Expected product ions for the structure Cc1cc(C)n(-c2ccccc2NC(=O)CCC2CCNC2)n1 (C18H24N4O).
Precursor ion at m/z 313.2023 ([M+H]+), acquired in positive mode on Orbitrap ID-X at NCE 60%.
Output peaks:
data = [(56.0494,27,"C3H6N+"),(67.0415,31,"C4H5N+"),(80.0493,45,"C5H6N+"),(82.0650,1000,"C5H8N+"),(119.0602,35),(126.0912,51,"C7H12NO+"),(130.0650,41,"C9H8N+"),(131.0602,97),(132.0680,130),(133.0758,195),(145.0759,38),(146.0837,104),(147.0915,81),(156.0680,29,"C10H8N2+"),(171.0916,127,"C11H11N2+"),(188.1181,150,"C11H14N3+")]
